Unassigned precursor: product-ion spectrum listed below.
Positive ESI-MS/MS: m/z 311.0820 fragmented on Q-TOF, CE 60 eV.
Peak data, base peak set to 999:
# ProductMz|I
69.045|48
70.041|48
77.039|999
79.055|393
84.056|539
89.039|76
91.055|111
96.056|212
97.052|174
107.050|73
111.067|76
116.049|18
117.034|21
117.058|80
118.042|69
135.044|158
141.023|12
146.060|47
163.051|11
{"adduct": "[M+H]+", "neutral_mass": "310.0736", "precursor_ion": "C12H15N4O4S+", "fragments": "84.056 C3H6N3+, 79.055 C6H7+, 77.039 C6H5+", "diagnostic_ions": "77.039 = phenyl", "formula": "C12H14N4O4S", "rdbe": "8", "groups": "carboxylic acid; sulfonamide; benzene ring", "smiles": "Cc1cc(S(=O)(=O)NCc2nncn2C)ccc1C(=O)O"}
